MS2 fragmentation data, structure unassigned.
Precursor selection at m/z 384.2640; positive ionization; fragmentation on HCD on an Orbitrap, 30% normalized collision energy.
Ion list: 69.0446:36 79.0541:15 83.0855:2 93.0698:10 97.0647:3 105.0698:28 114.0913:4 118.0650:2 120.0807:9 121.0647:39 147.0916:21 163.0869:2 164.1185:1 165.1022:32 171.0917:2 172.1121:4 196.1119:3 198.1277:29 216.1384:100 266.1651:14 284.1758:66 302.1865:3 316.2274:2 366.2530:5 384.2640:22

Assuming [M+H]+, what neutral mass results? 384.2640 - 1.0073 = 383.2567 Da.
There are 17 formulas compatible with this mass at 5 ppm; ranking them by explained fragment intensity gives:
C23H33N3O2 -1.4 ppm, 100%
C16H30FN9O +2.6 ppm, 91%
C18H34ClN7 +0.8 ppm, 75%
C13H31F2N9O2 -0.4 ppm, 62%
C14H35FN7O2P -1.7 ppm, 57%
C23H33N3O2 (-1.4 ppm, RDBE 9) gives the best fit to the product ions.
Fragments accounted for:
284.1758 C17H22N3O+, loss of C6H12O
216.1384 C14H18NO+, loss of C9H16N2O
198.1277 C14H16N+, loss of C9H18N2O2
165.1022 C9H13N2O+, loss of C14H21NO
147.0916 C9H11N2+, loss of C14H23NO2
121.0647 C8H9O+, loss of C15H25N3O
105.0698 C8H9+, loss of C15H25N3O2
79.0541 C6H7+, loss of C17H27N3O2
69.0446 C3H5N2+, loss of C20H29NO2
Q: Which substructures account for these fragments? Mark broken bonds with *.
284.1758 *Cc1ccccc1CNC1CC(Cn2cccn2)CC1O
216.1384 *NCc1ccccc1COC1CCCCC1
165.1022 *C1CC(Cn2cccn2)CC1O
147.0916 *C1CC(Cn2cccn2)CC1*
The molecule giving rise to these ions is C1CCCCC1OCc1ccccc1CNC1CC(Cn2cccn2)CC1O (C23H33N3O2).
Some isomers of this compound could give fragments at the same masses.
